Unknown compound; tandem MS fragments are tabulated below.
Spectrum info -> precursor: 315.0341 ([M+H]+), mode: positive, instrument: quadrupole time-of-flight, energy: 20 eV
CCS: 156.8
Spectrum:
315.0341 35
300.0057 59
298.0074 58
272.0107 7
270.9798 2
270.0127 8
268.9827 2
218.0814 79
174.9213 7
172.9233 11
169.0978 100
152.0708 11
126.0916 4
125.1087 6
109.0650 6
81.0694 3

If [M+H]+ is correct, the neutral compound is 315.0341 - 1.0073 = 314.0268 Da.
The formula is C12H15BrN2O3 (+0.7 ppm, RDBE 6).
Peak-by-peak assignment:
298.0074 C12H13BrNO3+, loss of ammonia (H3N)
270.0127 C11H13BrNO2+, loss of formamide (or NH3 + CO) (CH3NO)
218.0814 C12H12NO3+, loss of BrH4N
172.9233 C5H2BrO2+, loss of C7H14N2O
169.0978 C8H13N2O2+, loss of C4H3BrO
152.0708 C8H10NO2+, loss of C4H6BrNO
125.1087 C7H13N2+, loss of C5H3BrO3
Fragments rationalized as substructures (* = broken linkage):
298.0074 *C(=O)C1CCC(C)N(C(=O)c2ccc(Br)o2)C1
270.0127 *C1CCC(C)N(C(=O)c2ccc(Br)o2)C1
218.0814 *C(=O)C1CCC(C)N(C(=O)c2ccc(*)o2)C1
172.9233 *C(=O)c1ccc(Br)o1
The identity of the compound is CC1CCC(C(N)=O)CN1C(=O)c1ccc(Br)o1, formula C12H15BrN2O3.
